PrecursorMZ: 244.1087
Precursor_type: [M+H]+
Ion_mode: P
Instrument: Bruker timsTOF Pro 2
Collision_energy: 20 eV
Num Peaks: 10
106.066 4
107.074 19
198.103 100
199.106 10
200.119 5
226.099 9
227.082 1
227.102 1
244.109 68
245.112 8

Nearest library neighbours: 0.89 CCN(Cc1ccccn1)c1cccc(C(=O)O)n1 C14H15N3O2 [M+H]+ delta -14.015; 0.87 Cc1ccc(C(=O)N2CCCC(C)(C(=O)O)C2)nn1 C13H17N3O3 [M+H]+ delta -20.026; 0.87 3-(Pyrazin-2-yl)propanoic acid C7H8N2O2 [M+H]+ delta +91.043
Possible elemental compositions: C8H16F3N3S (-1.2 ppm), C13H13N3O2 (+2.7 ppm), C12H18ClNO2 (-4.9 ppm), C8H14ClN7 (+6.2 ppm), C8H13F4N3O (+8.0 ppm); 14 CHNOPSFCl formulas within 10 ppm
Give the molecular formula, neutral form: C13H13N3O2
So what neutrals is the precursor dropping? H2O (water) to 226.099, CO2 (carbon dioxide) to 200.119, CH2O2 (formic acid (or H2O + CO)) to 198.103
What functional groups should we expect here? carboxylic acid, pyridine
Write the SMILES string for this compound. Cc1cccc(CNc2cccc(C(=O)O)n2)n1
